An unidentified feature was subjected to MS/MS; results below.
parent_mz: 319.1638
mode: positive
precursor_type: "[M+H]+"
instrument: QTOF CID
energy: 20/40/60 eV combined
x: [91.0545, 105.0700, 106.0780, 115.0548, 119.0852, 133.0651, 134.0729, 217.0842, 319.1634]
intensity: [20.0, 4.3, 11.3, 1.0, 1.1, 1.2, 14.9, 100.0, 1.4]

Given [M+H]+, one obtains M = 319.1638 - 1.0073 = 318.1565 Da.
formula_candidates=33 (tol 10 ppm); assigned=C15H21F3N2O2; error=+3.2 ppm; rdbe=5
Identify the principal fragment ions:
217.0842 C11H12F3O+, loss of C4H10N2O
134.0729 C9H10O+, loss of C6H12F3N2O
106.0780 C8H10+, loss of C7H12F3N2O2
105.0700 C8H9+, loss of C7H13F3N2O2
91.0545 C7H7+, loss of C8H15F3N2O2; benzyl/tropylium
Correct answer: NC(=O)C(C)N(C)Cc1cc(C)c(OCC(F)(F)F)c(C)c1 with formula C15H21F3N2O2
Configuration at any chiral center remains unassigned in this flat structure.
